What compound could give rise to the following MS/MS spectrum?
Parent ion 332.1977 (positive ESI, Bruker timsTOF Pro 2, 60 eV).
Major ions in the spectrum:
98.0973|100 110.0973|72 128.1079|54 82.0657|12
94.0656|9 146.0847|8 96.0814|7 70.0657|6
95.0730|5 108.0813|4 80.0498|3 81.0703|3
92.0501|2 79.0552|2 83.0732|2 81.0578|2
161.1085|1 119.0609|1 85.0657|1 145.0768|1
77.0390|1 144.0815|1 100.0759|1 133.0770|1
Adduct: [M+H]+
Fragments: 128.1079 C7H14NO+; 110.0973 C7H12N+; 98.0973 C6H12N+; 94.0656 C6H8N+; 82.0657 C5H8N+
Formula: C18H25N3O3
Smiles: CC1(O)CCCN(CC(=O)N2c3ccccc3NC(=O)C2(C)C)C1
Name: 4-[2-(3-hydroxy-3-methylpiperidin-1-yl)acetyl]-3,3-dimethyl-1,2,3,4-tetrahydroquinoxalin-2-one
